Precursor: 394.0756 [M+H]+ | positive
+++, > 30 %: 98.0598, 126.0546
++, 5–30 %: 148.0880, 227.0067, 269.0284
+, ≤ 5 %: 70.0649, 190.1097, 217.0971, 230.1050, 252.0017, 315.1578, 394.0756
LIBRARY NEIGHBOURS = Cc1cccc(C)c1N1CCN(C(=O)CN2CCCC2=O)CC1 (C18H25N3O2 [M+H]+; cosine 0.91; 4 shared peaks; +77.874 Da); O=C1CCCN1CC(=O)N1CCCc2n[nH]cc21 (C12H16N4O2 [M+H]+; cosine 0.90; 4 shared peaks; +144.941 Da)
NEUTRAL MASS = 393.0688
FORMULA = C17H20BrN3O3
FRAGMENTS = 269.0284 C11H14BrN2O+; 227.0067 C10H12BrO+; 126.0546 C6H8NO2+; 98.0598 C5H8NO+
SMILES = CC(C)C(Oc1ccc(Br)cc1)c1noc(CN2CCCC2=O)n1
INSTRUMENT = Orbitrap ID-X
COLLISION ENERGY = NCE 15%
